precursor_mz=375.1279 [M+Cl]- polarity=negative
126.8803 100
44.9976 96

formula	C20H21FN2O2
precursor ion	C20H21ClFN2O2-
smiles	Cc1ccc(CN2CC(C(=O)CNc3ccc(F)cc3)CC2=O)cc1
instrument	Orbitrap ID-X
collision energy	NCE 60%
